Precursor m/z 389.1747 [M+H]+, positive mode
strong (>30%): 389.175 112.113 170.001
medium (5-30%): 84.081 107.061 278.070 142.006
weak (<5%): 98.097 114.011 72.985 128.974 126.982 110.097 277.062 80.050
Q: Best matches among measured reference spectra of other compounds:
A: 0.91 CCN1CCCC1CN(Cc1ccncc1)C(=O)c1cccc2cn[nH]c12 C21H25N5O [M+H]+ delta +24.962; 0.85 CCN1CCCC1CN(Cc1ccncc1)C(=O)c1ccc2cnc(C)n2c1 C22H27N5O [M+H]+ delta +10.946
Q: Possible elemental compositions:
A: C15H28ClF3N4S (-0.3 ppm), C20H25ClN4O2 (+2.1 ppm), C20H33ClOS2 (+3.3 ppm), C13H27F3N6S2 (-4.2 ppm); 107 CHNOPSFCl formulas within 10 ppm
Q: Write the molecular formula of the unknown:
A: C20H25ClN4O2
Q: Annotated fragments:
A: 278.070 C13H13ClN3O2+; 170.001 C7H5ClNO2+; 112.113 C7H14N+; 107.061 C6H7N2+; 84.081 C5H10N+
Q: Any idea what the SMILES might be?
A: CCN1CCCC1CN(Cc1ccncc1)C(=O)c1cnc(OC)c(Cl)c1
Q: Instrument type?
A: Bruker timsTOF Pro 2
Q: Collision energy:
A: stepped 20/40/60 eV
Q: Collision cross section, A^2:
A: 196.5
